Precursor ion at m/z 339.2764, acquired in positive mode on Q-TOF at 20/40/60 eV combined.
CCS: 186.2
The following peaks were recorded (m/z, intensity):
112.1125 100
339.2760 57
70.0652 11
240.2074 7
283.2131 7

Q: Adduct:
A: [M+H]+
Q: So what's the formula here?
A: C18H34N4O2
Q: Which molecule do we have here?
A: N-tert-butyl-4-(1-propylpyrrolidine-2-amido)piperidine-1-carboxamide
Q: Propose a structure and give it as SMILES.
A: CCCN1CCCC1C(=O)NC1CCN(C(=O)NC(C)(C)C)CC1
